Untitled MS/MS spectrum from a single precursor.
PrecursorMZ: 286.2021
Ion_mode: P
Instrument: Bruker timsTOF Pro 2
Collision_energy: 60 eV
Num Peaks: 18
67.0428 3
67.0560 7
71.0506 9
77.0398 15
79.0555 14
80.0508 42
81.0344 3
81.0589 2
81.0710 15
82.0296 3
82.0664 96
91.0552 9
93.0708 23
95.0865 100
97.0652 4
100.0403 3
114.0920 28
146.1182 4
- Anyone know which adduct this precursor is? [M+H]+
- Computed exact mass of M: 285.1940
- Elemental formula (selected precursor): C15H28NO4+
- What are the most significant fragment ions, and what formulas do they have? 114.0920 C6H12NO+, 95.0865 C7H11+, 93.0708 C7H9+, 82.0664 C5H8N+, 81.0710 C6H9+, 80.0508 C5H6N+, 79.0555 C6H7+, 77.0398 C6H5+
- Label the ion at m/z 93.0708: C7H9+
- Loss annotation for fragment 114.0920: C9H16O3
- Elemental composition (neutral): C15H27NO4
- Assigned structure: COCC1CC(OC)CN1C(=O)CC1(O)CCCCC1
- Which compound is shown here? 2-(1-hydroxycyclohexyl)-1-[(2S,4R)-4-methoxy-2-(methoxymethyl)pyrrolidin-1-yl]ethan-1-one
